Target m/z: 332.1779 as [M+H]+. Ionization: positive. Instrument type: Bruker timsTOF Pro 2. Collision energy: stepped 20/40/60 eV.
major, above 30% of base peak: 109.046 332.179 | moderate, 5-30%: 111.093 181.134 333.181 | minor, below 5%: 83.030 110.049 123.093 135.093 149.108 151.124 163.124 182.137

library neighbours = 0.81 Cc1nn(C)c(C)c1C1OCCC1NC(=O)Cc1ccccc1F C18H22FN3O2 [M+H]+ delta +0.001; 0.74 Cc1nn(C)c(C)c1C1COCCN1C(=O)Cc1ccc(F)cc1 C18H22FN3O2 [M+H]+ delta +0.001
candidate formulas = C18H22FN3O2 (+3.1 ppm), C11H27F2N5S2 (+9.1 ppm), C12H27ClFN3O4 (+9.7 ppm); 36 CHNOPSFCl formulas within 10 ppm
formula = C18H22FN3O2
precursor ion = C18H23FN3O2+
fragments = 111.093 C6H11N2+; 109.046 C7H6F+
smiles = Cc1nn(C)c(C)c1C1OCCC1C(=O)NCc1ccc(F)cc1
